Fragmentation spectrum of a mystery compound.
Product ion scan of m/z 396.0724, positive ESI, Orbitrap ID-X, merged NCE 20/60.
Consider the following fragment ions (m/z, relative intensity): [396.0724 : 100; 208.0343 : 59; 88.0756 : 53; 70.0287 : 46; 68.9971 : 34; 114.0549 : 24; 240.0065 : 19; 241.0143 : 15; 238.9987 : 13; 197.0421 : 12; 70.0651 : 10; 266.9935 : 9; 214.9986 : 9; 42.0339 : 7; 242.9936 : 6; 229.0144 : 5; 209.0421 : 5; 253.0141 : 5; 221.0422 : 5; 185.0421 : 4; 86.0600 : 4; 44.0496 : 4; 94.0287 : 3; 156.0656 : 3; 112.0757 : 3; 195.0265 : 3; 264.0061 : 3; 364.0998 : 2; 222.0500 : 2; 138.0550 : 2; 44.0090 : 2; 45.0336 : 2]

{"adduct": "[M+H]+", "formula": "C21H17NO3S2", "smiles": "O=c1cc(-c2cccc3c2Sc2ccccc2S3)oc(N2CCOCC2)c1"}
